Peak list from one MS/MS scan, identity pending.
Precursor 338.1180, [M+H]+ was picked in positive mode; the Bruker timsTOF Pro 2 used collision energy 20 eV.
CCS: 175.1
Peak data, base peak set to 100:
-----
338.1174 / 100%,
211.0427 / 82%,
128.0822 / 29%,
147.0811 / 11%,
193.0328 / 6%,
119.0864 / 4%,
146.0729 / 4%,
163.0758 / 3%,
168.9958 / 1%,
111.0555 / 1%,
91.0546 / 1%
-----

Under [M+H]+, neutral M equals 338.1180 - 1.0073 = 337.1107 Da.
Formula: C15H19N3O4S, +3.3 ppm, RDBE 8 (one of 69 candidates at 10 ppm).
Going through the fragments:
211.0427 C10H11O3S+, loss of C5H9N3O
193.0328 C10H9O2S+, loss of C5H11N3O2
147.0811 C10H11O+, loss of C5H9N3O3S
128.0822 C5H10N3O+, loss of C10H10O3S
119.0864 C9H11+, loss of C6H9N3O4S
Proposed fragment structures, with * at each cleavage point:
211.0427 *S(=O)(=O)c1cccc2c1OC(C)(C)C2
147.0811 *c1cccc2c1OC(C)(C)C2
128.0822 *Nc1nnc(CCC)o1
The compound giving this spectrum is 2,2-dimethyl-N-(5-propyl-1,3,4-oxadiazol-2-yl)-2,3-dihydro-1-benzofuran-7-sulfonamide, C15H19N3O4S, SMILES CCCc1nnc(NS(=O)(=O)c2cccc3c2OC(C)(C)C3)o1.
